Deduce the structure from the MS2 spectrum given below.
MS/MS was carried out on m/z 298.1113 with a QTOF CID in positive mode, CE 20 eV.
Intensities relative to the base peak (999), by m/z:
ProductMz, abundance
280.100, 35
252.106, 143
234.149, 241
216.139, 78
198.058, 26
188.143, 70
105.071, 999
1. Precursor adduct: [M+H]+
2. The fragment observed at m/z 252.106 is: C13H18NO2S+
3. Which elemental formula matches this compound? C14H19NO4S
4. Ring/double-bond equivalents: 6
5. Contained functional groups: carboxylic acid, sulfonamide, benzene ring, piperidine
6. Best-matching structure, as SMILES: O=C(O)C1CCN(S(=O)(=O)CCc2ccccc2)CC1
7. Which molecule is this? 1-(2-phenylethanesulfonyl)piperidine-4-carboxylic acid
